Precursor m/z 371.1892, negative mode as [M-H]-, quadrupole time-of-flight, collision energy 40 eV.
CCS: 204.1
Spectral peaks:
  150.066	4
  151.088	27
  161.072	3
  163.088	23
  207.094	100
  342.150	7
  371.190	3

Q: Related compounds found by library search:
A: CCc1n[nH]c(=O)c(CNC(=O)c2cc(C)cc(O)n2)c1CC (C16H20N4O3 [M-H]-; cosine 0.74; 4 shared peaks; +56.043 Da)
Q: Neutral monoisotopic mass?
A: 372.1962
Q: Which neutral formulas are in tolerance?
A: C20H25FN4O2 (+0.9 ppm), C22H29ClN2O (-1.0 ppm), C15H31F2N2O4P (-6.6 ppm), C22H28O5 (+7.5 ppm), C18H35Cl2FO2 (-9.0 ppm); 63 CHNOPSFCl formulas within 10 ppm
Q: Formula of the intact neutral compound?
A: C20H25FN4O2
Q: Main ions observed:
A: 342.150 C18H19FN4O2-; 207.094 C11H12FN2O-; 163.088 C9H11N2O-; 151.088 C8H11N2O-; 150.066 C7H8N3O-
Q: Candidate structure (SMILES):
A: CCc1n[nH]c(=O)c(CNC(=O)c2ccc(N3CCCC3)c(F)c2)c1CC
